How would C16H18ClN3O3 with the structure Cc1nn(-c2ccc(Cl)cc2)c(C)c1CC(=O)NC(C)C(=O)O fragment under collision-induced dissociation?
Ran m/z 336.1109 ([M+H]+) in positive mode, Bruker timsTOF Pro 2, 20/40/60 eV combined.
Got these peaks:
mz <- c(336.112, 219.069, 178.043, 143.074, 290.106, 152.027, 265.075, 247.064, 183.093, 177.032, 115.055, 142.066)
intensity <- c(100, 77, 12, 10, 6, 5, 5, 4, 4, 3, 3, 3)
